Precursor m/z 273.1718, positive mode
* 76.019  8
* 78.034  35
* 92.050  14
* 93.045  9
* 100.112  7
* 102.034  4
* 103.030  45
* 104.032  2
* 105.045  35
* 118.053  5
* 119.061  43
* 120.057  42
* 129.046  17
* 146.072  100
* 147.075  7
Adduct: [M+H]+. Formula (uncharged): C15H20N4O. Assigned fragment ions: 146.072 C8H8N3+, 129.046 C8H5N2+, 120.057 C6H6N3+, 119.061 C7H7N2+, 105.045 C6H5N2+, 103.030 C6H3N2+, 92.050 C6H6N+, 78.034 C5H4N+. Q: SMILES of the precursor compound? CC(Nc1ncccc1C#N)C(=O)N1CCCCC1C. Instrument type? Bruker timsTOF Pro 2. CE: 60 eV. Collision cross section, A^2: 167.7.
